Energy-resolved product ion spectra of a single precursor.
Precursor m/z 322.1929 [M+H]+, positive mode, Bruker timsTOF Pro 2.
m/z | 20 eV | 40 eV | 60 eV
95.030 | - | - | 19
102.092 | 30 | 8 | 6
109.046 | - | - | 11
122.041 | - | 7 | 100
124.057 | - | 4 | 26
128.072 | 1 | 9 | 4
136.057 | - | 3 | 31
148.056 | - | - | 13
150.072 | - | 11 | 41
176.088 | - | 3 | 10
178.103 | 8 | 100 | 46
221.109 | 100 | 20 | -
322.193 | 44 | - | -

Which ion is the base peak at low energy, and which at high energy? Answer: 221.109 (C12H14FN2O+) and 122.041 (C7H5FN+), respectively.
Question: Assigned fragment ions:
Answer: 221.109 C12H14FN2O+; 178.103 C11H13FN+; 176.088 C11H11FN+; 150.072 C9H9FN+; 148.056 C9H7FN+; 136.057 C8H7FN+; 124.057 C7H7FN+; 122.041 C7H5FN+
Question: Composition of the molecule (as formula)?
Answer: C17H24FN3O2
Question: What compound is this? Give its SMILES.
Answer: O=C(NC1CCCN(c2ccccc2F)C1)N1CCC(CO)C1
